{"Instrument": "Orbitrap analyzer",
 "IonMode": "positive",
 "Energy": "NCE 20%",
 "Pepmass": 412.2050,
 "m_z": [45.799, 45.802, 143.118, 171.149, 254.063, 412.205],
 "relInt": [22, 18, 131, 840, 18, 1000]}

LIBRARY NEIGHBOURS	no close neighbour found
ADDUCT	[M+H]+
NEUTRAL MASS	411.1980
FORMULA	C23H29N3O2S
CLASS	Organoheterocyclic compounds > Benzothiazines > Phenothiazines
NAME	Acetophenazine
SMILES	C(C)(=O)c1ccc2c(c1)N(CCCN1CCN(CCO)CC1)c1ccccc1S2
